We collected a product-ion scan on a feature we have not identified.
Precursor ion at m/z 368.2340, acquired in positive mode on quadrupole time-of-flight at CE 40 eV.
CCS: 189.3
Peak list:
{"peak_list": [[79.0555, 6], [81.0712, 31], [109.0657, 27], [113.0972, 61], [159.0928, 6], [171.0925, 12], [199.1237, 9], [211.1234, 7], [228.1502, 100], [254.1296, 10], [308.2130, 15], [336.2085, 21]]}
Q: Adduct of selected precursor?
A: [M+H]+
Q: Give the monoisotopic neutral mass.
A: 367.2260
Q: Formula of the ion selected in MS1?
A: C22H30N3O2+
Q: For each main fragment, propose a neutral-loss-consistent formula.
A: 336.2085 C21H26N3O+; 308.2130 C20H26N3+; 254.1296 C15H16N3O+; 228.1502 C14H18N3+; 171.0925 C11H11N2+; 113.0972 C7H13O+; 109.0657 C7H9O+; 81.0712 C6H9+
Q: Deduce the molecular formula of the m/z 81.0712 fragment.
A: C6H9+
Q: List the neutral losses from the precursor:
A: CH4O (methanol) to 336.2085
Q: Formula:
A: C22H29N3O2
Q: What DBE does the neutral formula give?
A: 10
Q: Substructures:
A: amide; methoxy; benzene ring; piperidine; imidazole
Q: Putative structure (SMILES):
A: COC1(C(=O)N2CCCC(c3nc(-c4ccccc4)c[nH]3)C2)CCCCC1
